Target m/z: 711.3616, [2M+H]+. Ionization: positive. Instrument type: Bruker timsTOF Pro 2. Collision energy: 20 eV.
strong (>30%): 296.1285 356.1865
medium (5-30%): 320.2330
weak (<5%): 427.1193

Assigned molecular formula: C21H25NO4. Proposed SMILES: CC(C)OCc1cccc(CNC(=O)Cc2ccc3c(c2)OCCO3)c1.
